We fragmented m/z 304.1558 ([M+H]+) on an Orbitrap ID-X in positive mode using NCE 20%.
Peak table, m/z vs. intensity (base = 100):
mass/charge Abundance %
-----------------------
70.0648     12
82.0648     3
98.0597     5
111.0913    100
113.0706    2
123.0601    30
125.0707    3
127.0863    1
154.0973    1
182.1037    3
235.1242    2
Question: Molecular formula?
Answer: C15H18FN5O
Question: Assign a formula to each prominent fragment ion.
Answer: 123.0601 C8H8F+, 111.0913 C6H11N2+, 70.0648 C4H8N+
Question: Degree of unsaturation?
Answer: 9
Question: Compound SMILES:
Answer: CC(NC(=O)C1CCNc2c1nnn2C)c1ccc(F)cc1
